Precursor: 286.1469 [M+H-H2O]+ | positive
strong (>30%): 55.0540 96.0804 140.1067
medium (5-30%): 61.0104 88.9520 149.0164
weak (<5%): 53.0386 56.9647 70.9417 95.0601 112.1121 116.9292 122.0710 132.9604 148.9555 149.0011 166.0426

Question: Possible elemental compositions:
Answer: C14H25NO4S (-0.8 ppm), C7H20ClF2N9 (+1.2 ppm), C15H26FNS2 (+3.7 ppm); 9 CHNOPSFCl formulas within 5 ppm
Question: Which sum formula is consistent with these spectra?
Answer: C14H25NO4S
Question: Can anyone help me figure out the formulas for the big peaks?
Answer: 140.1067 C8H14NO+, 96.0804 C6H10N+, 61.0104 C2H5S+, 55.0540 C4H7+
Question: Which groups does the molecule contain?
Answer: carboxylic acid; sulfonamide; piperidine
Question: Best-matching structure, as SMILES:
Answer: O=C(O)CCC1CCCN(S(=O)(=O)CCC2CCC2)C1
Question: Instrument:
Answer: Orbitrap ID-X
Question: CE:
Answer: 60% (normalized)
